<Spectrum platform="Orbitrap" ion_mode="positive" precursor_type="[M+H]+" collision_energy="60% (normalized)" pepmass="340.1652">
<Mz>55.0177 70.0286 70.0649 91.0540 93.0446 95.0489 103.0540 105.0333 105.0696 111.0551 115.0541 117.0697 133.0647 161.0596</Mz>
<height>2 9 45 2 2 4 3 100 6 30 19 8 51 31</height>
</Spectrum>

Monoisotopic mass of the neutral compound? 339.1583. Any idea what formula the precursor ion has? C19H22N3O3+. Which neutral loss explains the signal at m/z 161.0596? C9H13N3O. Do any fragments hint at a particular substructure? 105.0333 = benzoyl; 70.0649 = pyrrolinium (proline/pyrrolidine immonium). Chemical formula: C19H21N3O3. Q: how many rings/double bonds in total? 11. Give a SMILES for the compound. Cc1nccc(OC2CCN(C(=O)CCC(=O)c3ccccc3)C2)n1. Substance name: 1-{3-[(2-methylpyrimidin-4-yl)oxy]pyrrolidin-1-yl}-4-phenylbutane-1,4-dione.
